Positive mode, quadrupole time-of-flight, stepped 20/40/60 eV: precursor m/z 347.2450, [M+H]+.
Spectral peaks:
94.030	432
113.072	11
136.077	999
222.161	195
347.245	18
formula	C19H30N4O2
smiles	C1CN(C(=O)c2cccn2C(C)C)CCN1C(=O)NC1CCCCC1
